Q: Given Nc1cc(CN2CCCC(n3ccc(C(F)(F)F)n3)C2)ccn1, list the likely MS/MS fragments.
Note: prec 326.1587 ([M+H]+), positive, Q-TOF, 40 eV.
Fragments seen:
Product m/z = 190.1342; 107.0607; 95.0607; 96.0812; 80.0499; 173.1075; 147.0922; 121.0765; 159.0918; 136.0872; 109.0760; 78.0343; 145.0765; 162.1051
Abundance = 100; 79; 50; 35; 32; 18; 10; 10; 8; 7; 7; 6; 6; 6
assignment = C11H16N3+; C6H7N2+; C5H7N2+; C6H10N+; C5H6N+; C11H13N2+; C9H11N2+; C7H9N2+; C10H11N2+; C7H10N3+; C6H9N2+; C5H4N+; C9H9N2+; -
Collision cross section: 169.7
